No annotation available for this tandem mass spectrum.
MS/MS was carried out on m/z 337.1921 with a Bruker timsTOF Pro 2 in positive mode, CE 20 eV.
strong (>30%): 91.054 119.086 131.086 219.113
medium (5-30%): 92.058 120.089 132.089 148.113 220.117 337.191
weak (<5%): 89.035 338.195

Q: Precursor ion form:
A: [M+H]+
Q: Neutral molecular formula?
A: C21H24N2O2
Q: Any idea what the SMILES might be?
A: CCC(NC(=O)C(=O)N(Cc1ccccc1)C1CC1)c1ccccc1
